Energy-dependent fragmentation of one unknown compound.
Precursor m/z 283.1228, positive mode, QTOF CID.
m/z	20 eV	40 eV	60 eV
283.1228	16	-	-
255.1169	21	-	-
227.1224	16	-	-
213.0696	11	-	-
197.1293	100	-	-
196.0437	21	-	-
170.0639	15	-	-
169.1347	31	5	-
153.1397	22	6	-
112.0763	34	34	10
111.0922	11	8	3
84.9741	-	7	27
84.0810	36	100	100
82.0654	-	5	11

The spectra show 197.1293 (C10H17N2O2+) as the strongest signal at low energy, with 84.0810 (C5H10N+) taking its place at high energy.
Q: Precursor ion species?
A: [M+H]+
Q: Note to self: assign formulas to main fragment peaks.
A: 197.1293 C10H17N2O2+; 169.1347 C9H17N2O+; 153.1397 C9H17N2+; 112.0763 C6H10NO+; 111.0922 C6H11N2+; 84.0810 C5H10N+; 82.0654 C5H8N+
Q: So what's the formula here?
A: C12H18N4O2S
Q: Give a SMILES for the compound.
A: CCCNC(=O)C1CCCN(C(=O)c2cnns2)C1
